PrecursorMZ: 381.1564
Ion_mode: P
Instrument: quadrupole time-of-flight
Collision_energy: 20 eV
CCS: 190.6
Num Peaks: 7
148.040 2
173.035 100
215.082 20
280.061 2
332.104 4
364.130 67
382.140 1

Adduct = [M+H]+
Formula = C20H20N4O4
Fragments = 364.130 C20H18N3O4+, 332.104 C19H14N3O3+, 215.082 C12H11N2O2+, 173.035 C9H5N2O2+
Name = 4-methoxy-3-{2-[3-(propan-2-yl)-1,2,4-oxadiazol-5-yl]benzamido}benzamide
Smiles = c1(C(N)=O)ccc(OC)c(NC(=O)c2ccccc2-c2nc(C(C)C)no2)c1
